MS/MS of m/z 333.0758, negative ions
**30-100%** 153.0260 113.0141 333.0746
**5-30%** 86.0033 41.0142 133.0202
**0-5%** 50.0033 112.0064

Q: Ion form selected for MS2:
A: [M-H]-
Q: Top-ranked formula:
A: C16H10F4N4
Q: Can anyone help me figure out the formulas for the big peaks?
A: 86.0033 C6N-
Q: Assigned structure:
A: Fc1cc(F)cc(Nc2ccnc(Nc3cc(F)cc(F)c3)n2)c1
Q: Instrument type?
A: Orbitrap ID-X, MSn scans merged into one pseudo-MS2
Q: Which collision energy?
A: merged NCE 20/40/45/60
